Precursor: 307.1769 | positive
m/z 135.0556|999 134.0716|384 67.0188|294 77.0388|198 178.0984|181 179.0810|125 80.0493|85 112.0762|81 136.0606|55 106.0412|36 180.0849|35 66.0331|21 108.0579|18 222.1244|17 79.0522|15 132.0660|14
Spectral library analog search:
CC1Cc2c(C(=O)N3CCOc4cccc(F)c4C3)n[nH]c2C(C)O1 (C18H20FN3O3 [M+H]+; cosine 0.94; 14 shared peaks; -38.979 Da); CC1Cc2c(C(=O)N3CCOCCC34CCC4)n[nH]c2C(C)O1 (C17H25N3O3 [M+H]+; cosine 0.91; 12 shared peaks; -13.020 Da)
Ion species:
[M+H]+
Calc. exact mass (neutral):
306.1692
Empirical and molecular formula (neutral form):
C15H22N4O3
Precursor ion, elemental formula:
C15H23N4O3+
Name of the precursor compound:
rac-4-[(5R,7S)-5,7-dimethyl-1H,4H,5H,7H-pyrano[3,4-c]pyrazole-3-carbonyl]-3,3-dimethylpiperazin-2-one
Please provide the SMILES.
CC1Cc2c(C(=O)N3CCNC(=O)C3(C)C)n[nH]c2C(C)O1
Instrument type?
Bruker timsTOF Pro 2
CE:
60 eV
Collision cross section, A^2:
174.6
